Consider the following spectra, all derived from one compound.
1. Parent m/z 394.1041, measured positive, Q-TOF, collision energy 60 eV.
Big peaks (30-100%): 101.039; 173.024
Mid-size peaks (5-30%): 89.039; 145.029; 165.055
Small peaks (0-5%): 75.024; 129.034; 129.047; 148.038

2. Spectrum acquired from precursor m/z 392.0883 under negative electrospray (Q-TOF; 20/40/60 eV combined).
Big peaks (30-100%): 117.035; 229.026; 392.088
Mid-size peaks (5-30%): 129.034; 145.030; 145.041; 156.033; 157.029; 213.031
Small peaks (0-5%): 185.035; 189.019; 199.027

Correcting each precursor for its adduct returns 393.0968 from 394.1041 as [M+H]+, 393.0956 from 392.0883 as [M-H]-.
{"formula": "C20H15N3O6", "fragments": "from the [M-H]- precursor, 229.026 C11H5N2O4-, 157.029 C10H5O2-, 145.030 C9H5O2-, 129.034 C9H5O-, 117.035 C8H5O-", "smiles": "c1c(-c2nonc2NC(=O)c2cc3ccccc3oc2=O)ccc(OC)c1OC"}
